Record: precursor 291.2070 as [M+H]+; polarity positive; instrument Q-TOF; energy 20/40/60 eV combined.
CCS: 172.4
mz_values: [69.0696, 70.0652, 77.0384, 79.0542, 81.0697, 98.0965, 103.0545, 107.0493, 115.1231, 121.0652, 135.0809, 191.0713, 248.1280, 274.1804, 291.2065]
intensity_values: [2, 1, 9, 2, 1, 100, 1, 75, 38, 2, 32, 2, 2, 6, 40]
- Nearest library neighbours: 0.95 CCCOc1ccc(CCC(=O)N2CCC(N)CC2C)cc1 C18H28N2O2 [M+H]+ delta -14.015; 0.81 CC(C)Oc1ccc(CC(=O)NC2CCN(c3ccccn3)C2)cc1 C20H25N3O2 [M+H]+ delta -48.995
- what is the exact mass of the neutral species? 290.1994
- What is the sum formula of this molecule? C17H26N2O2
- Main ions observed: 135.0809 C9H11O+; 115.1231 C6H15N2+; 107.0493 C7H7O+; 98.0965 C6H12N+; 77.0384 C6H5+
- What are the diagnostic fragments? 107.0493 = hydroxybenzyl; 77.0384 = phenyl
- Inferred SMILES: C1C(N)CCN(C(=O)CCc2ccc(OCC)cc2)C1C
